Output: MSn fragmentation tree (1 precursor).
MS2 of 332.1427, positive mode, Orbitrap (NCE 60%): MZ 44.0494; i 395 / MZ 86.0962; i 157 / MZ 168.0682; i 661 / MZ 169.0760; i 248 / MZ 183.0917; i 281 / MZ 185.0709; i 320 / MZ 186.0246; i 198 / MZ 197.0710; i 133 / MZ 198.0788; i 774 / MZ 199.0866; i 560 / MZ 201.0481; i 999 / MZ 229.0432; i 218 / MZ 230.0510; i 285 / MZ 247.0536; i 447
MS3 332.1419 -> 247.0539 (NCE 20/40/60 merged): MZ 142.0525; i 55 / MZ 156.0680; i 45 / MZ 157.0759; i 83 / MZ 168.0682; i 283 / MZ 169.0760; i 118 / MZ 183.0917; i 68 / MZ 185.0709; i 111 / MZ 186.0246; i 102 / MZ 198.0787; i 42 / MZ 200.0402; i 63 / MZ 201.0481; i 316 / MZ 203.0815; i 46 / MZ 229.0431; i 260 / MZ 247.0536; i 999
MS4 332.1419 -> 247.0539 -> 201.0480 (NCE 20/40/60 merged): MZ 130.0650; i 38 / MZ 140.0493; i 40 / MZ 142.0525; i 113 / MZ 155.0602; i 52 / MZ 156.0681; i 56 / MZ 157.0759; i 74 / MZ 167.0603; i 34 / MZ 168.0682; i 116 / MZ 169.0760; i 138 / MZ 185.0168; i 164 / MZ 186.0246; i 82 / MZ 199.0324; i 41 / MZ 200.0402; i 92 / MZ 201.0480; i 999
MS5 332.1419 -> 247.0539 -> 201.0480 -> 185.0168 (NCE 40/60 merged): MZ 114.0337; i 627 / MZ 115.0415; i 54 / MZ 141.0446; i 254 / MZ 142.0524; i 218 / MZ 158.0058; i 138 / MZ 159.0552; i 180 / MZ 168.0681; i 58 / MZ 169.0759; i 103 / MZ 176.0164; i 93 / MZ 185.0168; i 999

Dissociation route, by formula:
C17H22N3O2S+ -(C5H11N)-> C12H11N2O2S+ -(CH2O2)-> C11H9N2S+ -(CH4)-> C10H5N2S+
Question: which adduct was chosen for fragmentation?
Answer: [M+H]+
Question: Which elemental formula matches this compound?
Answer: C17H21N3O2S
Question: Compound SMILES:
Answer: CCCCN1CN(c2ccc(C)cc2)c2ncccc2S1(=O)=O
Question: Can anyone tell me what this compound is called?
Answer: 2-BUTYL-4-(4-METHYLPHENYL)-3,4-DIHYDRO-2H-PYRIDO[2,3-E][1,2,4]THIADIAZINE 1,1-DIOXIDE
